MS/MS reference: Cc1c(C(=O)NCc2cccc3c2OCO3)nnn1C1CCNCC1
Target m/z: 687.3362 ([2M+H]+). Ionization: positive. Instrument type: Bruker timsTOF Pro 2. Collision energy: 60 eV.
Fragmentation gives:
m/z 82.0648 intensidad 31
m/z 84.0807 intensidad 71
m/z 135.0444 intensidad 100
m/z 136.0774 intensidad 13
m/z 139.1252 intensidad 9
m/z 153.1262 intensidad 17
m/z 218.1058 intensidad 7
m/z 233.0926 intensidad 12
Collision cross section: 266.5
